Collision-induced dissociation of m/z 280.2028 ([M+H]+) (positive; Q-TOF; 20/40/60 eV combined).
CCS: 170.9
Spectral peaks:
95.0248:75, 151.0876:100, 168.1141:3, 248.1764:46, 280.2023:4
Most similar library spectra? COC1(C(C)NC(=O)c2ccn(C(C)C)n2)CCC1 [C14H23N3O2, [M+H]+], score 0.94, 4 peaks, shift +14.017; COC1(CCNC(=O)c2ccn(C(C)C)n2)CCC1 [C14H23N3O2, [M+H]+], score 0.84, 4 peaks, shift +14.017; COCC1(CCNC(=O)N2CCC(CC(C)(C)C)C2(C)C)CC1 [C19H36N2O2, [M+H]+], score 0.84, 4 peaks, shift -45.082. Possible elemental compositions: C8H25N9S (+0.6 ppm), C15H25N3O2 (+3.0 ppm), C14H30ClNO2 (-3.5 ppm), C10H26ClN7 (+6.1 ppm); 9 CHNOPSFCl formulas within 10 ppm. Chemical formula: C15H25N3O2. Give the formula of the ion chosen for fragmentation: C15H26N3O2+. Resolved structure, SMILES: COC1(C(C)NC(=O)c2cnn(CC(C)C)c2)CCC1.
